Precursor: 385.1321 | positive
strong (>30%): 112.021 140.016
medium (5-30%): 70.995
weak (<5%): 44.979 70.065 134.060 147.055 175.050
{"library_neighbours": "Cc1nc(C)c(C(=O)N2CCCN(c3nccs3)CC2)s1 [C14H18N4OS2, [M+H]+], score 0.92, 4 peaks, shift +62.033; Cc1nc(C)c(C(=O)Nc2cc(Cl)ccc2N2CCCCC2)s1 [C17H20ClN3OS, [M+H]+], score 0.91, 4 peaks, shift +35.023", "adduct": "[M+H]+", "formula": "C19H20N4O3S", "fragments": "175.050 C9H7N2O2+; 147.055 C8H7N2O+; 140.016 C6H6NOS+; 112.021 C5H6NS+; 70.065 C4H8N+", "diagnostic_ions": "70.065 = pyrrolinium (proline/pyrrolidine immonium)", "name": "5-[1-(2,4-DIMETHYL-1,3-THIAZOLE-5-CARBONYL)PYRROLIDIN-2-YL]-3-(4-METHOXYPHENYL)-1,2,4-OXADIAZOLE", "smiles": "COc1ccc(-c2noc(C3CCCN3C(=O)c3sc(C)nc3C)n2)cc1", "instrument": "Orbitrap ID-X", "collision_energy": "60% (normalized)"}
